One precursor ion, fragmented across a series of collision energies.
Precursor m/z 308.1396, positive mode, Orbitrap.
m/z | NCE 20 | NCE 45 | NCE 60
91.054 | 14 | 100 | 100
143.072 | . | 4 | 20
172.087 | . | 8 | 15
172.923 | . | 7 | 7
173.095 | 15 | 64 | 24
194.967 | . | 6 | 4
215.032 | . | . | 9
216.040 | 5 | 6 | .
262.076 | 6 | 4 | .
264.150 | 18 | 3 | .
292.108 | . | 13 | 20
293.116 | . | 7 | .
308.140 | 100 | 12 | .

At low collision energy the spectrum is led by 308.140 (C18H18N3O2+); at high energy, 91.054 (C7H7+) takes over.
{"adduct": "[M+H]+", "fragments": "292.108 C17H14N3O2+, 264.150 C17H18N3+, 173.095 C10H11N3+, 172.087 C10H10N3+, 91.054 C7H7+", "formula": "C18H17N3O2", "name": "3-methoxy-4-(2-methyl-5,6-dihydropyrazolo[1,5-c]quinazolin-5-yl)phenol", "smiles": "COc1cc(O)ccc1C1Nc2ccccc2-c2cc(C)nn21"}
